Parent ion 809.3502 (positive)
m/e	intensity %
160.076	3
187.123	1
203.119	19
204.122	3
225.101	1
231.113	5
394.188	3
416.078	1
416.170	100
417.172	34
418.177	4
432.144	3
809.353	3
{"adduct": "[2M+Na]+", "formula": "C21H23N5O3", "fragments": "416.170 C21H23N5NaO3+; 231.113 C13H15N2O2+; 203.119 C12H15N2O+", "smiles": "CCN(C(=O)c1cc(Cn2cc(C)cn2)on1)C1CCN(c2ccccc2)C1=O", "name": "N-ethyl-5-[(4-methyl-1H-pyrazol-1-yl)methyl]-N-(2-oxo-1-phenylpyrrolidin-3-yl)-1,2-oxazole-3-carboxamide", "instrument": "Bruker timsTOF Pro 2", "collision_energy": "stepped 20/40/60 eV", "ccs": "265.9"}
